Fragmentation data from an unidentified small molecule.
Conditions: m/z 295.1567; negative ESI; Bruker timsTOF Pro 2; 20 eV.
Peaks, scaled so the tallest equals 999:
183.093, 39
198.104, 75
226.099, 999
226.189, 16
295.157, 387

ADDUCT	[M-H]-
FORMULA	C17H20N4O
SMILES	CC(C)(C#N)C(=O)N1CCCCC1c1nc2ccccc2[nH]1
